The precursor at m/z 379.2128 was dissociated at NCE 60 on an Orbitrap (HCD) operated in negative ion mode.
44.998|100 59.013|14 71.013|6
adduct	[M+HCOO]-
formula	C20H30O4
precursor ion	C21H31O6-
fragments	71.013 C3H3O2-, 59.013 C2H3O2-, 44.998 CHO2-
